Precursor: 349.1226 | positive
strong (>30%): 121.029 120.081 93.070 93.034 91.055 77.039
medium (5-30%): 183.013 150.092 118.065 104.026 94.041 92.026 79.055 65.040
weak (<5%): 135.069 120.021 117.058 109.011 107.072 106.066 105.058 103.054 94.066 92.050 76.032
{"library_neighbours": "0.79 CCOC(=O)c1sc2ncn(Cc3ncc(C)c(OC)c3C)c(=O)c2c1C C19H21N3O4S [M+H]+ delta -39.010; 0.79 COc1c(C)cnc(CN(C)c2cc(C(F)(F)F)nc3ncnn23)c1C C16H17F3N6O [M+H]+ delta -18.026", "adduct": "[M+H]+", "formula": "C17H20N2O4S", "diagnostic_ions": "77.039 = phenyl", "smiles": "COc1c(C)cnc(CNC(=O)c2ccc(S(C)(=O)=O)cc2)c1C", "instrument": "Bruker timsTOF Pro 2", "collision_energy": "60 eV", "ccs": "190.6"}
